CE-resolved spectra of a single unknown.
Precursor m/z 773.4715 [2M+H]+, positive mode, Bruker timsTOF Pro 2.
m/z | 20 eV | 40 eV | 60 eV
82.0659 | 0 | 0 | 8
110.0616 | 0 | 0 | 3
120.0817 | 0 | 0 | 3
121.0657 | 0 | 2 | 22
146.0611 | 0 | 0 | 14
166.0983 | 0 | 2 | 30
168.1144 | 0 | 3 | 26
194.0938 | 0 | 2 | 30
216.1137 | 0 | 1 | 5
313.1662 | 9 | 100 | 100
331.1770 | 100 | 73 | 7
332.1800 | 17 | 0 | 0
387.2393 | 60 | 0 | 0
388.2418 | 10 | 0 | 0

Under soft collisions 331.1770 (C17H23N4O3+) leads; under hard collisions 313.1662 (C17H21N4O2+) leads.
Formula: C21H30N4O3
Smiles: Cc1noc(C2CCN(C(=O)NCc3cccc(COC(C)(C)C)c3)CC2)n1
Name: N-({3-[(tert-butoxy)methyl]phenyl}methyl)-4-(3-methyl-1,2,4-oxadiazol-5-yl)piperidine-1-carboxamide
